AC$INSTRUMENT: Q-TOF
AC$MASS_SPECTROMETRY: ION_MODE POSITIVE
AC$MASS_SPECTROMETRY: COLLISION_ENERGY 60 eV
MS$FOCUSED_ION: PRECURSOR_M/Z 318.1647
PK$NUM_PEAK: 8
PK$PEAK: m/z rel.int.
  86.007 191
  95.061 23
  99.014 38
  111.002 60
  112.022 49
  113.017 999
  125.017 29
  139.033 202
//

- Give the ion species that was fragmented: [M+H]+
- Elemental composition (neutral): C17H23N3OS
- Suggested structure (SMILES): OCCCc1cccc(NC2CCN(c3nccs3)CC2)c1
- Proper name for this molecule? 3-(3-{[1-(1,3-thiazol-2-yl)piperidin-4-yl]amino}phenyl)propan-1-ol
